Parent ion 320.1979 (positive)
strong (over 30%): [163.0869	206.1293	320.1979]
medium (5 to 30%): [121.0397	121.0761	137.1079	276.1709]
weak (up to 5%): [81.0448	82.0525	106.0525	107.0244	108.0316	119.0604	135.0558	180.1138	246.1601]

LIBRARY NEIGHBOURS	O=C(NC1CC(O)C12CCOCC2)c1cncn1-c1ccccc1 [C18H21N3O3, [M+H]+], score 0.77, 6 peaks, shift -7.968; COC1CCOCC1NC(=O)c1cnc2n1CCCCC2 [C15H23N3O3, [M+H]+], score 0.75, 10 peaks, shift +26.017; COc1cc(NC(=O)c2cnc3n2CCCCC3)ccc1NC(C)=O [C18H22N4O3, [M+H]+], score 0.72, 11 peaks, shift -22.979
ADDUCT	[M+H]+
CANDIDATE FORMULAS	C10H25N9OS (+1.1 ppm), C17H25N3O3 (+3.2 ppm), C14H29N3O3S (-7.3 ppm), C17H28ClF2N (+8.7 ppm); 17 CHNOPSFCl formulas within 10 ppm
FORMULA	C17H25N3O3
PRECURSOR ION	C17H26N3O3+
FRAGMENTS	206.1293 C11H16N3O+; 163.0869 C9H11N2O+; 137.1079 C8H13N2+; 121.0761 C7H9N2+; 121.0397 C6H5N2O+
SMILES	O=C(NC1CC(O)C12CCOCC2)c1cnc2n1CCCCC2
INSTRUMENT	Bruker timsTOF Pro 2
COLLISION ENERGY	20/40/60 eV combined
CCS	183.6
